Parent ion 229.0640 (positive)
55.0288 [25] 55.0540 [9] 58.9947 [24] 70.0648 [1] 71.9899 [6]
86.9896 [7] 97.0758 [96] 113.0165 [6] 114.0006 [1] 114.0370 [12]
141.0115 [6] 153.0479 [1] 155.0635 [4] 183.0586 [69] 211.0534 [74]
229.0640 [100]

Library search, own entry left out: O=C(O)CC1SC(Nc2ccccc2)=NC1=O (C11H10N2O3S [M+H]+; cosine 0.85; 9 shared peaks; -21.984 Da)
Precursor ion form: [M+H]+
Formula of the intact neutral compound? C9H12N2O3S
Q: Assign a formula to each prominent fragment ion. 211.0534 C9H11N2O2S+; 183.0586 C8H11N2OS+; 114.0370 C5H8NS+; 97.0758 C5H9N2+; 86.9896 C3H3OS+; 58.9947 C2H3S+; 55.0540 C4H7+; 55.0288 C2H3N2+
Losses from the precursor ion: H2O (water) to 211.0534; CH2O2 (formic acid (or H2O + CO)) to 183.0586
Contained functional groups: carboxylic acid; thioether; pyrrolidine
Connectivity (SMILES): O=C(O)CC1SC(N2CCCC2)=NC1=O
MS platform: Orbitrap ID-X
Energy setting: merged NCE 20/30/60
